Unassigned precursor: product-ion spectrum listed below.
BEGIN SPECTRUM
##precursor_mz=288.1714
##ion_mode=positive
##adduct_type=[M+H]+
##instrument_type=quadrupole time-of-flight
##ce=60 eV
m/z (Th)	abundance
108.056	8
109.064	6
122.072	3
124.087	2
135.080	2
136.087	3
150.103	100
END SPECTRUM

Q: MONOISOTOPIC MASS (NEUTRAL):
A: 287.1634
Q: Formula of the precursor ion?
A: C16H22N3O2+
Q: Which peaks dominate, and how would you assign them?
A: 150.103 C8H12N3+, 109.064 C7H9O+, 108.056 C5H6N3+
Q: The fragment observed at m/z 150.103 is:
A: C8H12N3+
Q: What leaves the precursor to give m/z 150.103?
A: C8H10O2
Q: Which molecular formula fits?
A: C16H21N3O2
Q: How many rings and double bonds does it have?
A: 8
Q: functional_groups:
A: benzene ring
Q: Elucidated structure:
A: CCOc1ccc(OC(C)c2nnc3n2CCCC3)cc1
